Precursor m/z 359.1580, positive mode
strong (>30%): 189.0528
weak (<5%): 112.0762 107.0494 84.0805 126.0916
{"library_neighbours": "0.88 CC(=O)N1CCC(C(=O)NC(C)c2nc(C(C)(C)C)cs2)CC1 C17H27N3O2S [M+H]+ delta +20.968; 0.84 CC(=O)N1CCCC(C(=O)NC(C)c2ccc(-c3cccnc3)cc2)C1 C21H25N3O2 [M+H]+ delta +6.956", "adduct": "[M+H]+", "candidate_formulas": "C17H21F3N2O3 (+0.8 ppm), C14H31ClN2O2S2 (-2.3 ppm), C13H23N6O4P (-3.1 ppm), C10H27ClN8S2 (+5.2 ppm), C15H29ClFO4P (+8.7 ppm); 72 CHNOPSFCl formulas within 10 ppm", "formula": "C17H21F3N2O3", "fragments": "189.0528 C9H8F3O+, 112.0762 C6H10NO+", "diagnostic_ions": "107.0494 = hydroxybenzyl", "smiles": "CC(=O)N1CCC(C(=O)NCc2ccc(OCC(F)(F)F)cc2)CC1", "instrument": "Bruker timsTOF Pro 2", "collision_energy": "40 eV", "ccs": "173.5"}
